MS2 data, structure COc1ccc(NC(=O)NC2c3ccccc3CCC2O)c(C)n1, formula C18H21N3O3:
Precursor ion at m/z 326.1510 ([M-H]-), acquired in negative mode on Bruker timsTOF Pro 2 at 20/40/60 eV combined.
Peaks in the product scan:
ABUNDANT, over 30%	188.072 [C11H10NO2-] 122.049 [C6H6N2O-]
LESS ABUNDANT, 5 to 30%	160.077 [C10H10NO-] 144.082 [C10H10N-] 143.051 [C10H7O-] 137.072 [C7H9N2O-]
LOW ABUNDANCE, up to 5%	170.061 [C11H8NO-]
CCS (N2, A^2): 194.0
